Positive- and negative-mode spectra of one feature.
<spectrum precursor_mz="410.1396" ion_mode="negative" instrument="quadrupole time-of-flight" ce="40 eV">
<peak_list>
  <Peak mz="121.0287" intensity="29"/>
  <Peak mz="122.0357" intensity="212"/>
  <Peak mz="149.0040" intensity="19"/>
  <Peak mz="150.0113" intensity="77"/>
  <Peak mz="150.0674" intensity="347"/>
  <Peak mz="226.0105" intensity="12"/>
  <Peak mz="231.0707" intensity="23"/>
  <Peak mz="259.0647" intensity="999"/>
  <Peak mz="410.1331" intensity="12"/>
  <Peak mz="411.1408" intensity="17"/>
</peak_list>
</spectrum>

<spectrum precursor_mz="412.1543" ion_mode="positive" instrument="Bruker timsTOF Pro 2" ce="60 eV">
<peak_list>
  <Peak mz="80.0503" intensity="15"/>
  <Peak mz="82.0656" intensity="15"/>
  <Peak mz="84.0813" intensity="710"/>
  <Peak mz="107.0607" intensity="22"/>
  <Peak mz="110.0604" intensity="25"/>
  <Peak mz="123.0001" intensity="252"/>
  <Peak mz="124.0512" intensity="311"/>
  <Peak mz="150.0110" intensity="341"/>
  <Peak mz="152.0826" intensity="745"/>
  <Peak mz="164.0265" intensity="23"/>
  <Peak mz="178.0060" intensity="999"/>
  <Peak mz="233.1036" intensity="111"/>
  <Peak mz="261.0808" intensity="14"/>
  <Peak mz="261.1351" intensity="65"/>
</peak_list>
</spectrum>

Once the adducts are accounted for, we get 411.1469 from 410.1396 as [M-H]-, 411.1470 from 412.1543 as [M+H]+.
formula	C21H22ClN5O2
fragments	from the [M+H]+ precursor, 178.0060 C9H5ClNO+, 152.0826 C7H10N3O+, 150.0110 C8H5ClN+, 124.0512 C5H6N3O+, 84.0813 C5H10N+
smiles	O=C(c1cc2ccc(Cl)cc2[nH]1)N1CCCC(n2ncc(N3CCC3)cc2=O)C1
